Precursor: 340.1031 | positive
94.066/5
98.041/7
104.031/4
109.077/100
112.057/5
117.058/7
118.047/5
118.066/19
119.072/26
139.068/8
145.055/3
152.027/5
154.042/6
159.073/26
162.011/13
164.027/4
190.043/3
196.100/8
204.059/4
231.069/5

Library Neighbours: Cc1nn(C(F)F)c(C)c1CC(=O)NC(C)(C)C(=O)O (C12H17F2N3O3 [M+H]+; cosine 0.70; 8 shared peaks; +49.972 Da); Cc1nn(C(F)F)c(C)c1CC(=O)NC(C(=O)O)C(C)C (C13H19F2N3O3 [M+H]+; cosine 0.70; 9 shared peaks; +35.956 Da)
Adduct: [M+H]+
Formula: C16H16ClF2N3O
Smiles: Cc1nn(C(F)F)c(C)c1CC(=O)N1CCc2c(Cl)cccc21
Name: 1-(4-chloro-2,3-dihydro-1H-indol-1-yl)-2-[1-(difluoromethyl)-3,5-dimethyl-1H-pyrazol-4-yl]ethan-1-one
Instrument: Bruker timsTOF Pro 2
Collision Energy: 60 eV
Ccs: 181.9
